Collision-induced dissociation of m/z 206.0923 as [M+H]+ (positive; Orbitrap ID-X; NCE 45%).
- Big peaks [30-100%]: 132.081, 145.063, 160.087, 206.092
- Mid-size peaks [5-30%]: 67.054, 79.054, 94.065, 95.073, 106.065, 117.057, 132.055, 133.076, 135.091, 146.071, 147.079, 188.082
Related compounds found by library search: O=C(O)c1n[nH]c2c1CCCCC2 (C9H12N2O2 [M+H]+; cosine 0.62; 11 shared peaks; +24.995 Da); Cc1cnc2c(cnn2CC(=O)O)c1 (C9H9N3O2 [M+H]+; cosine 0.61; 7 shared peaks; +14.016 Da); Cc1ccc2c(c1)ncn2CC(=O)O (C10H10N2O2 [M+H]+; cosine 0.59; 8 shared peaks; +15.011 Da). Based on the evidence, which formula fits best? C10H11N3O2. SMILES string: CC(C)c1ccnc2cc(C(=O)O)nn12.
